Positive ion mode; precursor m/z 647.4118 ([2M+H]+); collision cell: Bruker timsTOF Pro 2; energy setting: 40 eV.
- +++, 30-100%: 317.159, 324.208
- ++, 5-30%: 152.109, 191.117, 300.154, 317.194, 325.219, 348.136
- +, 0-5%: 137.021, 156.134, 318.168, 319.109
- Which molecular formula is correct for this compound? C17H26FN3O2
- Fragment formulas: 324.208 C17H27FN3O2+; 191.117 C11H15N2O+
- Structure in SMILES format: C1N(C(=O)c2cnn(CC(C)C)c2C2CC2)CCCC1(F)CO
- Name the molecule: {1-[5-cyclopropyl-1-(2-methylpropyl)-1H-pyrazole-4-carbonyl]-3-fluoropiperidin-3-yl}methanol
